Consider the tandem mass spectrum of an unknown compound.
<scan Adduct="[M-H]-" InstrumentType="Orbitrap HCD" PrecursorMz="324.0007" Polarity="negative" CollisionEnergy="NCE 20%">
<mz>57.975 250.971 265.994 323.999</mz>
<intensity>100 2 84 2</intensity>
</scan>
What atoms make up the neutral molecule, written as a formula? C13H11NO5S2. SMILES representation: COc1cc(C=C2SC(=S)NC2=O)ccc1OCC(=O)O. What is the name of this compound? IMR-1A.
